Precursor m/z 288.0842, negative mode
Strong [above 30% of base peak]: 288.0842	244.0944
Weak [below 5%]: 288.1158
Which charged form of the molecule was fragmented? [M-H]-
Neutral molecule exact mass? 289.0926
Formula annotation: C13H14F3NO3
Identify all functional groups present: carboxylic acid; tertiary amine; benzene ring; morpholine; trifluoromethyl
Which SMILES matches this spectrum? O=C(O)c1ccc(CN2CCOCC2)c(C(F)(F)F)c1
Which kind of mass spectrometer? Orbitrap ID-X
Which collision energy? 20% (normalized)
